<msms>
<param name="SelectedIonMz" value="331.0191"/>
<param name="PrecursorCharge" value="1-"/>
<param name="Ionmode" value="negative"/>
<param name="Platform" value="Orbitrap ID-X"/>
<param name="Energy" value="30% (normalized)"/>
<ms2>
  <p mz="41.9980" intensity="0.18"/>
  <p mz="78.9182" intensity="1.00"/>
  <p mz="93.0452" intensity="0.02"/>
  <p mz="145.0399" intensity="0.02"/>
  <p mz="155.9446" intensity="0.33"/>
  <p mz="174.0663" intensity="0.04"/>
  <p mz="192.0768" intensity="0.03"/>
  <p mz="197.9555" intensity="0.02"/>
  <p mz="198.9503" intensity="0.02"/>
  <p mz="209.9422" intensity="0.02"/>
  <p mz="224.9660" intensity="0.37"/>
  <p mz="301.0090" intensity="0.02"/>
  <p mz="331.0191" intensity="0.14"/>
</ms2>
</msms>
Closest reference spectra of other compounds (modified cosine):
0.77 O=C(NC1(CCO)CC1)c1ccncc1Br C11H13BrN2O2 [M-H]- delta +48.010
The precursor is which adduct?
[M-H]-
Computed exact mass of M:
332.0273
Q: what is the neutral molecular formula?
C14H13BrN4O
Give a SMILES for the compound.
O=C(NC1CN(c2ccccn2)C1)c1cncc(Br)c1
